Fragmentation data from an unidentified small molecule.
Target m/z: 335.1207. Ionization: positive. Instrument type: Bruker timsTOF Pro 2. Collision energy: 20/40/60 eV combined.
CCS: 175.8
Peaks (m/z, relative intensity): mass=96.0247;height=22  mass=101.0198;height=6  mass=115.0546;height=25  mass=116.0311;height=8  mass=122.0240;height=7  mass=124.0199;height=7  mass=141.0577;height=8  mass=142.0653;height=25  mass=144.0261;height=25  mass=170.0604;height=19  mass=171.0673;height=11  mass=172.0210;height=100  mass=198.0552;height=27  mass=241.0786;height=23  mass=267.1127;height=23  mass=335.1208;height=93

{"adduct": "[M+H]+", "formula": "C17H16F2N2O3", "smiles": "O=C(c1ccnc(OC(F)F)c1)N1CCC(Oc2ccccc2)C1"}
